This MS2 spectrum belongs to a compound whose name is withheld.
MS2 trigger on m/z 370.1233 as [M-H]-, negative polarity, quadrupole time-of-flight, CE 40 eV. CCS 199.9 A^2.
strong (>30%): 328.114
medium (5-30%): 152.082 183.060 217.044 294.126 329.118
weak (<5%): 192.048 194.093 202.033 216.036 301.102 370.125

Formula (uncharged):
C19H21N3O3S
Which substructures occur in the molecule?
amide, benzene ring, piperidine, thiazole
Annotated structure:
C1CCCN(C(C)=O)C1C(=O)Nc1nc(-c2ccc3c(c2)CCO3)cs1
